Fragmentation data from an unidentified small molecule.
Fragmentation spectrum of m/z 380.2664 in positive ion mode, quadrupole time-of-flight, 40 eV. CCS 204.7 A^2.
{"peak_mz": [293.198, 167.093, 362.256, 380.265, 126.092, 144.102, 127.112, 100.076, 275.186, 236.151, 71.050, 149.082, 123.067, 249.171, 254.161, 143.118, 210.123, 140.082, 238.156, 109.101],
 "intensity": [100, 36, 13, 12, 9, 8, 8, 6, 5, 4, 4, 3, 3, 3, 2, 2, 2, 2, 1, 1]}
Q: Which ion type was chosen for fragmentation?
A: [M+H]+
Q: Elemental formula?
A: C19H33N5O3
Q: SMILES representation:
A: CC(C)C1OCCCC1Nc1cc(NCC(O)CN2CCOCC2)ncn1
